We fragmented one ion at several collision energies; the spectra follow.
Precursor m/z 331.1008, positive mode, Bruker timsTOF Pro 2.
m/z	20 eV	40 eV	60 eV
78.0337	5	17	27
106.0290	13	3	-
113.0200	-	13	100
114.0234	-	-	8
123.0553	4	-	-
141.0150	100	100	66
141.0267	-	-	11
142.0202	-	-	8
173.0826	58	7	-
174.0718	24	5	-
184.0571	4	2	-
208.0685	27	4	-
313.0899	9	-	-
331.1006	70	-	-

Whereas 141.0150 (C7H3F2O+) is the most intense fragment under gentle conditions, 113.0200 (C6H3F2+) prevails under harsh ones.
1. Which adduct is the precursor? [M+H]+
2. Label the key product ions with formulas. 208.0685 C10H8F2N3+; 173.0826 C9H9N4+; 141.0150 C7H3F2O+; 113.0200 C6H3F2+; 78.0337 C5H4N+
3. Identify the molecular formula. C16H12F2N4O2
4. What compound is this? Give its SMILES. O=C(NCCc1noc(-c2ccccn2)n1)c1cccc(F)c1F
